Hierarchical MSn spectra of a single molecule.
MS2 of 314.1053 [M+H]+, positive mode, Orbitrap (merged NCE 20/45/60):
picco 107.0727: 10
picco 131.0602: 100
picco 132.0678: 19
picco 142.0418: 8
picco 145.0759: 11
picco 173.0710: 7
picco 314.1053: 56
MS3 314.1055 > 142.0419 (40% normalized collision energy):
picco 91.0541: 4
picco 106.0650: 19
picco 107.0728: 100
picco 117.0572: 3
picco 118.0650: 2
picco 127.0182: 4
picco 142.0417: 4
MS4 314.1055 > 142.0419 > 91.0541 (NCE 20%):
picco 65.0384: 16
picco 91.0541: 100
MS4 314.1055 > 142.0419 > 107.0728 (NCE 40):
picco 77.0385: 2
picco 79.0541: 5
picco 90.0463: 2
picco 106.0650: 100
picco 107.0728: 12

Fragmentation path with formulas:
C17H17ClN3O+ -(C10H8N2O)-> C7H9ClN+ -(ClH2N)-> C7H7+
C17H17ClN3O+ -(C10H8N2O)-> C7H9ClN+ -(Cl)-> C7H9N+
{"formula": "C17H16ClN3O", "name": "3-(1H-1,3-BENZODIAZOL-5-YL)-N-(3-CHLORO-4-METHYLPHENYL)PROPANAMIDE", "smiles": "Cc1ccc(NC(=O)CCc2ccc3nc[nH]c3c2)cc1Cl"}
